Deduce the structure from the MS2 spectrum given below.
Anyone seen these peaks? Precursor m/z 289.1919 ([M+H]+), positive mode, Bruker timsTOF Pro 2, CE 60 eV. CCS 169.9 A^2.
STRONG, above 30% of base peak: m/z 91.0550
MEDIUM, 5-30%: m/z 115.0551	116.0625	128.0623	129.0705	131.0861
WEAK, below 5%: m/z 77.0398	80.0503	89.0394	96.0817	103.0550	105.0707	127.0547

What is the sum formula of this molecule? C17H24N2O2. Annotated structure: NC(=O)CC1(O)CCCN(CCC=Cc2ccccc2)C1.
